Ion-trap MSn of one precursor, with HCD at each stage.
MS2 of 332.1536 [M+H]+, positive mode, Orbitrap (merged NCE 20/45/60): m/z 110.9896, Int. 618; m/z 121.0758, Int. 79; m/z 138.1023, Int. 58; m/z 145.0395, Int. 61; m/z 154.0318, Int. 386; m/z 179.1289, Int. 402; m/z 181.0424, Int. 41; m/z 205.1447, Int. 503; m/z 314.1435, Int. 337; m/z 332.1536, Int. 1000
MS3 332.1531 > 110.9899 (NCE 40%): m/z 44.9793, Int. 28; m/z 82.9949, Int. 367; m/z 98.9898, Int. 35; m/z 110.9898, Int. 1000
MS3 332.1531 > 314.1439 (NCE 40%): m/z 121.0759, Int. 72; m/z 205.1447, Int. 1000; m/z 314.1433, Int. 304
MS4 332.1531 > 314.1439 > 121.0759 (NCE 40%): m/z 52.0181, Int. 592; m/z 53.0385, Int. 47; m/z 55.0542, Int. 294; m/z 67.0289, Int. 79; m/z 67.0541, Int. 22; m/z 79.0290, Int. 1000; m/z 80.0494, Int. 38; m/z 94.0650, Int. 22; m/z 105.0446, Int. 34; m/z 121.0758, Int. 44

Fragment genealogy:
C16H22N5OS+ -(C11H19N5)-> C5H3OS+
C16H22N5OS+ -(H2O)-> C16H20N5S+ -(C9H11N3S)-> C7H9N2+
FORMULA: C16H21N5OS
SMILES: N(CCNc1cc(N2CCCC2)nc(C)n1)C(=O)c1cccs1
